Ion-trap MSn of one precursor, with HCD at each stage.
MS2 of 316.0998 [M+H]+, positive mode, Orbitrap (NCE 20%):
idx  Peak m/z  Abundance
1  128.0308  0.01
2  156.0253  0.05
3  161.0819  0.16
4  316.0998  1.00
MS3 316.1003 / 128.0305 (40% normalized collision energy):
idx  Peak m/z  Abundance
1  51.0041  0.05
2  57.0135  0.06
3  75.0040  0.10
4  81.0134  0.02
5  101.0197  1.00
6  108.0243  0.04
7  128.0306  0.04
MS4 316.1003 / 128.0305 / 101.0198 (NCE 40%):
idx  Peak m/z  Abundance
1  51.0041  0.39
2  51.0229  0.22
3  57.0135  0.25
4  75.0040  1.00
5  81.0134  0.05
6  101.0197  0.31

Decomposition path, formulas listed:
C15H12F2N5O+, minus C9H8N4O gives C6H4F2N+, minus CHN gives C5H3F2+
FORMULA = C15H11F2N5O
NAME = 3-cyclopropyl-N-(3,4-difluorophenyl)-[1,2,4]triazolo[4,3-b]pyridazine-6-carboxamide
SMILES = N(C(=O)c1ccc2nnc(C3CC3)n2n1)c1ccc(F)c(F)c1
